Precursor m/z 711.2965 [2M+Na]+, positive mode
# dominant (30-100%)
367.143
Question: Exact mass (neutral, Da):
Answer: 344.1536
Question: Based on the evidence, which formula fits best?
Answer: C19H21FN2O3
Question: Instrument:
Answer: Bruker timsTOF Pro 2
Question: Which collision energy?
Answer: 40 eV
Question: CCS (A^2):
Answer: 267.6
